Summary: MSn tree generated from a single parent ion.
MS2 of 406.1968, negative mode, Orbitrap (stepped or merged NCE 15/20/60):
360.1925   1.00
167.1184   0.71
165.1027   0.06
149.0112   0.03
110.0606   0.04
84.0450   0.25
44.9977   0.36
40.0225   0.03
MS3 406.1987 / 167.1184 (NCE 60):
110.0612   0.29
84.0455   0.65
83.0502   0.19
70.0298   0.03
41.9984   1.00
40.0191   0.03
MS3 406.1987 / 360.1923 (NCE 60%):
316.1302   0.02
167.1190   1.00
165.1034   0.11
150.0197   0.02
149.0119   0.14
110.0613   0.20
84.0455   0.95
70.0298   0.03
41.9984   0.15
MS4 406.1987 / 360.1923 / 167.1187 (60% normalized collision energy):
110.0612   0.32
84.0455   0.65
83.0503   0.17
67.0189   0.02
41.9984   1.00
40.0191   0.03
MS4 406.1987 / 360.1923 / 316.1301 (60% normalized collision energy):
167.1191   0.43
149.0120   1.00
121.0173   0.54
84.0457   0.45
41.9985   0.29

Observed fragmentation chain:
C20H28N3O6-, minus C11H13NO5 gives C9H15N2O-
C20H28N3O6-, minus CH2O2 gives C19H26N3O4-, minus C10H11NO3 gives C9H15N2O-
C20H28N3O6-, minus CH2O2 gives C19H26N3O4-, minus C3H8 gives C16H18N3O4-
adduct	[M+HCOO]-
formula	C19H27N3O4
smiles	CCOc1cc(NC(=O)N2CCC(NC(=O)C3CC3)CC2)ccc1OC
